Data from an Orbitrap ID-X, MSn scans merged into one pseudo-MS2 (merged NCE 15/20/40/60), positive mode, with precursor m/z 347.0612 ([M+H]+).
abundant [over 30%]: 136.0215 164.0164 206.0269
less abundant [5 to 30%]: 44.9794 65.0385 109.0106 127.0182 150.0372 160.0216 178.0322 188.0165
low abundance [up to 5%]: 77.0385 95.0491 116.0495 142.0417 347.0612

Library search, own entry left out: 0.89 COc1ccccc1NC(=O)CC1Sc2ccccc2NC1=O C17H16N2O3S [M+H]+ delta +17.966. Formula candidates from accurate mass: C17H15ClN2O2S (-1.0 ppm), C10H6F4N8O2 (-3.1 ppm), C10H18Cl2FN4O2P (+3.1 ppm), C8H15ClF4N2O6 (-4.5 ppm); 61 CHNOPSFCl formulas within 5 ppm. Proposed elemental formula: C17H15ClN2O2S. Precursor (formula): C17H16ClN2O2S+. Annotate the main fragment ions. 206.0269 C10H8NO2S+; 164.0164 C8H6NOS+; 136.0215 C7H6NS+. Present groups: amide, lactam, thioether, benzene ring, aryl chloride. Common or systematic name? N-(4-chlorophenyl)-N-methyl-2-(3-oxo-3,4-dihydro-2H-1,4-benzothiazin-2-yl)acetamide. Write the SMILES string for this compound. c1ccc2c(c1)NC(=O)C(CC(=O)N(C)c1ccc(Cl)cc1)S2.
